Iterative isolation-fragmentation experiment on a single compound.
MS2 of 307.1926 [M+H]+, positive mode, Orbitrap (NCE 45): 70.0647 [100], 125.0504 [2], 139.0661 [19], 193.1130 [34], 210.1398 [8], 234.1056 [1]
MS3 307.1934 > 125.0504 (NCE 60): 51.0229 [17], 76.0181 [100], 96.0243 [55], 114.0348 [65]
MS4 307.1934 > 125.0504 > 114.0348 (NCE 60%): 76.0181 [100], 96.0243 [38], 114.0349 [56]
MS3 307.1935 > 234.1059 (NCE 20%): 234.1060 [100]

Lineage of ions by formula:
C16H24FN4O+ -(C10H18N2O)-> C6H6FN2+
Question: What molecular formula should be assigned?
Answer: C16H23FN4O
Question: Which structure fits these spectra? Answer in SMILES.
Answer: O=C(NCC1CCCN(c2ccc(F)cn2)C1)C1CCCN1
